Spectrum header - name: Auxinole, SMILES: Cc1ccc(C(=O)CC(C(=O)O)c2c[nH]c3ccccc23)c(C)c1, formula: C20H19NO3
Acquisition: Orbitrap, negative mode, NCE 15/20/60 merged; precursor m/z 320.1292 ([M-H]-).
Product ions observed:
**s (>30%)** 116.0503
**m (5-30%)** 147.0813	276.1387	203.0710	159.0813	142.0659
**w (<5%)** 105.0705	157.0654	172.0402	146.0608
